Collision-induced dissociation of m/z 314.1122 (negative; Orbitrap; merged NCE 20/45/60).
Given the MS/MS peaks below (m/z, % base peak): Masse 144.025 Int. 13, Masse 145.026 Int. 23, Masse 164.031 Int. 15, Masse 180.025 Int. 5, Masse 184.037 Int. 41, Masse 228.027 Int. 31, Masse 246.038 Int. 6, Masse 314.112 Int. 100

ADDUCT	[M-H]-
NEUTRAL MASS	315.1195
FORMULA	C14H16F3N3O2
FRAGMENTS	184.037 C9H5F3N-; 164.031 C9H4F2N-; 145.026 C7H4F3-
SMILES	NC1CCN(C(=O)CNC(=O)c2cccc(C(F)(F)F)c2)C1
